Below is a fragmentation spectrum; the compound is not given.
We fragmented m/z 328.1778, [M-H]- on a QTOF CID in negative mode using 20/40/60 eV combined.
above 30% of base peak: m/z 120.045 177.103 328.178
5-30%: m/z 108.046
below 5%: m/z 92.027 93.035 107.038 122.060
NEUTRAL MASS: 329.1852
PRECURSOR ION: C17H22N5O2-
FRAGMENTS: 177.103 C10H13N2O-, 120.045 C7H6NO-, 108.046 C6H6NO-
FORMULA: C17H23N5O2
RDBE: 9
GROUPS: phenol; aniline nitrogen; urea; benzene ring; piperazine; pyrazole
SMILES: Cc1nn(C)c(C)c1NC(=O)N1CCN(c2cccc(O)c2)CC1
